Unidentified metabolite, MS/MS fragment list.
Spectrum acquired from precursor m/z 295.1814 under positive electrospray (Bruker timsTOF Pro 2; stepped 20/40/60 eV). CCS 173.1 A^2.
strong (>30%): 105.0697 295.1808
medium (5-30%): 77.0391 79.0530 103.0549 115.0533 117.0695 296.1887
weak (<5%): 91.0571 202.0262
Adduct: [M+H-CH3OH]+
Precursor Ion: C19H23N2O+
Fragments: 117.0695 C9H9+, 105.0697 C8H9+, 103.0549 C8H7+, 79.0530 C6H7+, 77.0391 C6H5+
Formula: C20H26N2O2
Groups: methoxy; urea; benzene ring
Smiles: COCC(Cc1ccccc1)N(C)C(=O)NCc1cccc(C)c1
